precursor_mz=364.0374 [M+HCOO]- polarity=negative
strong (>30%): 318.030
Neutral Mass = 319.0392
Candidate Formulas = C14H11Cl2N5 (+0.1 ppm), C10H16Cl2FNO5 (+0.8 ppm), C10H6FN9OS (-2.5 ppm), C11H7FN7O2P (+2.9 ppm); 38 CHNOPSFCl formulas within 5 ppm
Formula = C14H11Cl2N5
Smiles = Clc1ccc(CNc2cc(-n3ccnc3)ncn2)c(Cl)c1
Instrument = Orbitrap ID-X
Collision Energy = NCE 15
